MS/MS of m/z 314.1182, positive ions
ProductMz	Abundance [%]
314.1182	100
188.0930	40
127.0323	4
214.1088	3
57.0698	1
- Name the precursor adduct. [M+H]+
- Candidate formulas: C14H15N7S (-0.1 ppm), C15H21Cl2N3 (-1.1 ppm), C13H17ClFN5O (+1.1 ppm), C9H19N3O9 (-3.9 ppm); 25 CHNOPSFCl formulas within 5 ppm
- Suggest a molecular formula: C14H15N7S
- Determine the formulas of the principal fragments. 188.0930 C9H10N5+; 127.0323 C5H7N2S+
- Any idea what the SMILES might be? c1cnn(-c2ccc(N3CCN(c4nccs4)CC3)nn2)c1
- Instrument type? Orbitrap ID-X
- Collision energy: 20% (normalized)
